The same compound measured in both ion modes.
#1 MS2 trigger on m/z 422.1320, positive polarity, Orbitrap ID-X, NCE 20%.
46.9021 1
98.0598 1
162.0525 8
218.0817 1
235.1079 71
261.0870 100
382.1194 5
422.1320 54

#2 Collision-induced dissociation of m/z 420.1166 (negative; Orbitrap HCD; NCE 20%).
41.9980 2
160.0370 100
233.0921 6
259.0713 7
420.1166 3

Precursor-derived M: 421.1247 from 422.1320 as [M+H]+, 421.1239 from 420.1166 as [M-H]-.
Which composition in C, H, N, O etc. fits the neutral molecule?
C20H18F3N3O4
Formula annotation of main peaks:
from the [M+H]+ precursor, 382.1194 C20H17FN3O4+, 261.0870 C13H13N2O4+, 235.1079 C12H15N2O3+, 162.0525 C7H7F3N+
SMILES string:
O=C(NCC1CC(=O)N(c2ccc3c(c2)OCO3)C1)Nc1cccc(C(F)(F)F)c1
